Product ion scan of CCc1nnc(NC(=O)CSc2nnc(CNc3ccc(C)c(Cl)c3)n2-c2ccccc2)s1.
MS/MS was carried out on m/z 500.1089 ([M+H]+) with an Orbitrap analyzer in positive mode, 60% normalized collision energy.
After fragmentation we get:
{154.0417, 100} (C8H9ClN+), {218.0383, 43} (C10H8N3OS+), {190.0433, 41} (C9H8N3S+), {202.0434, 6} (C10H8N3S+), {55.0290, 6}, {131.0603, 4}, {132.0681, 3}, {163.0324, 3}
